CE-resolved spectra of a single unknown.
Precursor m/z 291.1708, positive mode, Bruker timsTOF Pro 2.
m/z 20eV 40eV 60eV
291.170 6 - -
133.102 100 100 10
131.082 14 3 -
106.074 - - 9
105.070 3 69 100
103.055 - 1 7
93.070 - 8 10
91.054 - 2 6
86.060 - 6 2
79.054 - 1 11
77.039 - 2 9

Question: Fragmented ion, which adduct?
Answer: [M+H]+
Question: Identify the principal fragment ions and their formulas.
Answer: 133.102 C10H13+, 131.082 C5H11N2O2+, 93.070 C7H9+, 79.054 C6H7+
Question: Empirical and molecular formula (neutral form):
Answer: C16H22N2O3
Question: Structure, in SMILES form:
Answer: CC(C)(C(=O)N1CCOC(C(N)=O)C1)c1ccc(C)cc1
Question: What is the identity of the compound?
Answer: 4-[2-methyl-2-(4-methylphenyl)propanoyl]morpholine-2-carboxamide
